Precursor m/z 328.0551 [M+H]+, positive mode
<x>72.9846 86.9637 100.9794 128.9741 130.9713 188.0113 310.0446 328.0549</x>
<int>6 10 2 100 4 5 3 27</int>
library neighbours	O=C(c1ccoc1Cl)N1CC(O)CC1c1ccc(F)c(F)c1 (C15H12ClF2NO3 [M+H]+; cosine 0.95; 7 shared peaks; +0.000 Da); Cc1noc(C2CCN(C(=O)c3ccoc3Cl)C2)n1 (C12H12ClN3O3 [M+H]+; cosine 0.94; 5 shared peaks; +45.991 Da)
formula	C15H12ClF2NO3
rdbe	9
smiles	O=C(c1ccoc1Cl)N1CC(O)CC1c1cc(F)ccc1F
instrument	Bruker timsTOF Pro 2
collision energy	stepped 20/40/60 eV
ccs	162.4
